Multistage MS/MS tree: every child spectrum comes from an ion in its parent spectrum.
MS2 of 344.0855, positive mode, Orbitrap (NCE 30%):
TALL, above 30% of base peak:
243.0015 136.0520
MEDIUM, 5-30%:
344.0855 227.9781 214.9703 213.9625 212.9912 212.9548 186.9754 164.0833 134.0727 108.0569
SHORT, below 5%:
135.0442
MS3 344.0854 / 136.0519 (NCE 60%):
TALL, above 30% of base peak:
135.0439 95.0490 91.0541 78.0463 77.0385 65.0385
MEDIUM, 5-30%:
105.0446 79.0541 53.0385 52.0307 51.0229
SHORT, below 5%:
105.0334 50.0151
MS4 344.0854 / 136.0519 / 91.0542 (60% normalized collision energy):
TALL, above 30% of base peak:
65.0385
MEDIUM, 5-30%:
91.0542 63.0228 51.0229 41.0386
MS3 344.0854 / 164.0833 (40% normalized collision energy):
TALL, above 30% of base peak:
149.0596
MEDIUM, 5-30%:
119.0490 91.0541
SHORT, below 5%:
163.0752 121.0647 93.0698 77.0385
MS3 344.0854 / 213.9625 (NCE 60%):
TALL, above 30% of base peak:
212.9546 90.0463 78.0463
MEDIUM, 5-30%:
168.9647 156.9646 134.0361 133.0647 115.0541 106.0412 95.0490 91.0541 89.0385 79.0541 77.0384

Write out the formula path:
C15H23BrNO3+, minus C5H11BrNO gives C10H12O2+
C15H23BrNO3+, minus C7H16NO gives C8H7BrO2+
ADDUCT	[M+H]+
FORMULA	C15H22BrNO3
SMILES	CCOc1c(CNCC2CCCO2)cc(Br)cc1OC
